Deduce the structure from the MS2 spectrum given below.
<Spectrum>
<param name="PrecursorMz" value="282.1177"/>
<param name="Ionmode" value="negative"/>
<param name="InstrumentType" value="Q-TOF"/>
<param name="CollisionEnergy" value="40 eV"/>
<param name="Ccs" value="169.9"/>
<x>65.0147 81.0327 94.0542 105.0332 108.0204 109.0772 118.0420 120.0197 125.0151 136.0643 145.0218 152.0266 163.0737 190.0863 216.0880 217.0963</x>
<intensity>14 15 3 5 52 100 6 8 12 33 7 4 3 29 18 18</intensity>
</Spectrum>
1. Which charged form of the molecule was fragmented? [M-H]-
2. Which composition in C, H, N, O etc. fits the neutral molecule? C12H15F2N5O
3. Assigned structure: CC(C)c1cc(C(=O)Nc2cnn(CC(F)F)c2)n[nH]1
